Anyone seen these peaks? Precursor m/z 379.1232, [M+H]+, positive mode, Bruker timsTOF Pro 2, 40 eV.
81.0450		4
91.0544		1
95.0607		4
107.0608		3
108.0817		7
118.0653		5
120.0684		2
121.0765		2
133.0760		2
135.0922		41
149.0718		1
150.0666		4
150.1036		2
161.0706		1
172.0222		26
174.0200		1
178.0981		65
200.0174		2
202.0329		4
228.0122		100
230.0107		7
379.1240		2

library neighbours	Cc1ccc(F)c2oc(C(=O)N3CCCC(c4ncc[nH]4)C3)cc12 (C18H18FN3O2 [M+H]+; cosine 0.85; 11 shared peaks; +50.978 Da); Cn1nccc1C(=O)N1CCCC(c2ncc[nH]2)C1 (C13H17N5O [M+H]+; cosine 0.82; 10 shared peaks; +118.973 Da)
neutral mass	378.1150
formula	C20H18N4O2S
fragments	228.0122 C12H6NO2S+; 178.0981 C9H12N3O+; 135.0922 C8H11N2+
groups	amide, benzene ring, piperidine, furan, imidazole, thiazole
smiles	O=C(c1ccc(-c2nc3ccccc3s2)o1)N1CCC(c2c[nH]cn2)CC1
